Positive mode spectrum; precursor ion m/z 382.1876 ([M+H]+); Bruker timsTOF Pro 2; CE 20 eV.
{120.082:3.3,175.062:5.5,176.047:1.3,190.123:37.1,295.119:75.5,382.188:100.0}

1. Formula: C20H23N5O3
2. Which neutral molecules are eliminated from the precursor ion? C4H9NO (morpholine) to 295.119
3. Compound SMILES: Cn1ncc2c(O)c(C(=O)NC(CN3CCOCC3)c3ccccc3)cnc21
